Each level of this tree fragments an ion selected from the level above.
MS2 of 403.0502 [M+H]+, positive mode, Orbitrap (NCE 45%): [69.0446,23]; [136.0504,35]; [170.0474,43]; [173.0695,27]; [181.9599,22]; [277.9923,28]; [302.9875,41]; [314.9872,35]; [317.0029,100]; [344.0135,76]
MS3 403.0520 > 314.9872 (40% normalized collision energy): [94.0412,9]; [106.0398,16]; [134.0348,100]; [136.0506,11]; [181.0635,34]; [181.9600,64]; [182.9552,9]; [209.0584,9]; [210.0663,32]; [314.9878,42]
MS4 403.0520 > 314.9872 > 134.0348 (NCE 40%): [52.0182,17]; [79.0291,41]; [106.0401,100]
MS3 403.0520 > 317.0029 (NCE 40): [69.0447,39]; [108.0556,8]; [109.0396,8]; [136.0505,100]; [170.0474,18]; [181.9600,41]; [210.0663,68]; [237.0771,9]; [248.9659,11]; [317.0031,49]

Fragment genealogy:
C16H16BrN6O2+ -(C3H8N2O)-> C13H8BrN4O+ -(C7H4BrN)-> C6H4N3O+
1. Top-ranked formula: C16H15BrN6O2
2. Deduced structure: CNC(=O)Cn1cc(Nc2cc(Oc3ccccc3Br)ncn2)cn1
3. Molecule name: 2-(4-{[6-(2-bromophenoxy)pyrimidin-4-yl]amino}-1H-pyrazol-1-yl)-N-methylacetamide
